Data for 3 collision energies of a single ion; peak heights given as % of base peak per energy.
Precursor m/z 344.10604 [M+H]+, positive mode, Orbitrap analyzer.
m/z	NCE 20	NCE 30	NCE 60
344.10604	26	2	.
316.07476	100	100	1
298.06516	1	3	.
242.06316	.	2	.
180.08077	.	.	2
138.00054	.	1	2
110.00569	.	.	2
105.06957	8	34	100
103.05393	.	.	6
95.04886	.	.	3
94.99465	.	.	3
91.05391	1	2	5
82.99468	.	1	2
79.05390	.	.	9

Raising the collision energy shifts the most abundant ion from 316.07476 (C15H14N3O3S+) to 105.06957 (C8H9+).
Fragment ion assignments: 316.07476 C15H14N3O3S+, 105.06957 C8H9+
What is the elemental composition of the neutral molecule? C17H17N3O3S
Write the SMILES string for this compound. C(Cc1ccccc1)n1nnc2c(C(=O)OCC)sc(C)c2c1=O
